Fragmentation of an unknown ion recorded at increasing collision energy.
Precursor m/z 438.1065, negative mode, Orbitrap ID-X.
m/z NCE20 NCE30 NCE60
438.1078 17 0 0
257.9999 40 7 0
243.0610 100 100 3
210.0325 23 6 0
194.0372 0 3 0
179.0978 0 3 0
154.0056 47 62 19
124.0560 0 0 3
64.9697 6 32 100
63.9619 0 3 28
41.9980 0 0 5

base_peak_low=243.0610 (C10H12FN2O2S-); base_peak_high=64.9697 (HO2S-)
adduct: [M-H]-
fragments: 257.9999 C10H9ClNO3S-, 243.0610 C10H12FN2O2S-, 64.9697 HO2S-, 63.9619 O2S-
formula: C20H23ClFN3O3S
smiles: O=C(NCCCS(=O)(=O)N1CCN(c2ccc(F)cc2)CC1)c1ccc(Cl)cc1
